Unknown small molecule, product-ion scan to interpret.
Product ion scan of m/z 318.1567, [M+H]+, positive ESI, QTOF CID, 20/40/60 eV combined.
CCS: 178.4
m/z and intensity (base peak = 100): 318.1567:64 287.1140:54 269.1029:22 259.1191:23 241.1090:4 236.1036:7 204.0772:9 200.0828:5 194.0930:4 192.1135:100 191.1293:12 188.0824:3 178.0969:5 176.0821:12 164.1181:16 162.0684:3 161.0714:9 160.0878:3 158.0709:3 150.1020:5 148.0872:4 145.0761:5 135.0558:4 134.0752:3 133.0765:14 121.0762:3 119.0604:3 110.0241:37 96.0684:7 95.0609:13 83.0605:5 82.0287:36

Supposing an [M+H]+ ion, M works out to 318.1567 - 1.0073 = 317.1494 Da.
Tolerance 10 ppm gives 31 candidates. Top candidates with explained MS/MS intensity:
C15H19N5O3 +2.0 ppm, 91%
C10H20ClN9O +4.7 ppm, 83%
C9H20N9O2P +5.3 ppm, 93%
C12H23N5O3S -8.6 ppm, 62%
C13H18F3N5O +9.7 ppm, 63%
Coverage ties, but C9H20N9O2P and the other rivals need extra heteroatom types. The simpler C15H19N5O3 is right (+2.0 ppm; RDBE 9).
Observed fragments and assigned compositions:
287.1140 C14H15N4O3+, loss of methylamine (CH5N)
269.1029 C14H13N4O2+, loss of CH7NO
259.1191 C13H15N4O2+, loss of C2H5NO
192.1135 C10H14N3O+, loss of C5H6N2O2
164.1181 C9H14N3+, loss of C6H6N2O3
133.0765 C8H9N2+, loss of C7H11N3O3
110.0241 C5H4NO2+, loss of C10H16N4O
95.0609 C5H7N2+, loss of C10H13N3O3
82.0287 C4H4NO+, loss of C11H16N4O2
Best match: Cc1cc(C(=O)NC2CCC(=O)N(C)C2c2ccnn2C)on1 [C15H19N5O3]
